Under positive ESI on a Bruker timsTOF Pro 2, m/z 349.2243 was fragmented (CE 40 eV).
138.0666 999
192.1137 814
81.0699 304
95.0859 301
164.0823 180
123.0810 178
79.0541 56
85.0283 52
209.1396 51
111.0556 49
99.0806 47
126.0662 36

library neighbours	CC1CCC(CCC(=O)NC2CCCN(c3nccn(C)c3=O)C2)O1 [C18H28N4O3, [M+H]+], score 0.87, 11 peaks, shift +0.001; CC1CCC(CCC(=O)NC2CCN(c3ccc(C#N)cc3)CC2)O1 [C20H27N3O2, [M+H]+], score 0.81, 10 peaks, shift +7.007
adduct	[M+H]+
neutral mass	348.2161
formula	C18H28N4O3
smiles	CC1CCC(CCC(=O)NC2CCN(c3nccn(C)c3=O)CC2)O1
